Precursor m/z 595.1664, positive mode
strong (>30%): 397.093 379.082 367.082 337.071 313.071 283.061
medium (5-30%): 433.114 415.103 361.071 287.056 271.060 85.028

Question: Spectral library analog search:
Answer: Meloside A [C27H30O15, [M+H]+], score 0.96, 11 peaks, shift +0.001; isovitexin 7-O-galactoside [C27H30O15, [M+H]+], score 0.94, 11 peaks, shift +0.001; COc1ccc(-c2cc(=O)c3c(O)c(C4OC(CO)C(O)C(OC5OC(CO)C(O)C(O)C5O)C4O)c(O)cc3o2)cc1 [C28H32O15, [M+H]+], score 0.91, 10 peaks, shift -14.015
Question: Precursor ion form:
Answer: [M+H]+
Question: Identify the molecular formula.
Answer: C27H30O15
Question: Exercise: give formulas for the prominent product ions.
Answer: 415.103 C21H19O9+; 397.093 C21H17O8+; 379.082 C21H15O7+; 367.082 C20H15O7+; 337.071 C19H13O6+; 313.071 C17H13O6+; 287.056 C15H11O6+; 283.061 C16H11O5+
Question: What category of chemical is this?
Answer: Phenylpropanoids and polyketides > Flavonoids > Flavonoid glycosides
Question: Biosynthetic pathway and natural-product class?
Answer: Shikimates and Phenylpropanoids > Flavonoids
Question: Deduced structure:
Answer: O=c1cc(-c2ccc(O)cc2)oc2c(C3OC(CO)C(O)C(O)C3OC3OC(CO)C(O)C(O)C3O)c(O)cc(O)c12
Question: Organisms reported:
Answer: Cannabis sativa, Trollius ledebouri, Adonis aleppica
Question: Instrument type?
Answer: Orbitrap ID-X
Question: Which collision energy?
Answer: 30% (normalized)
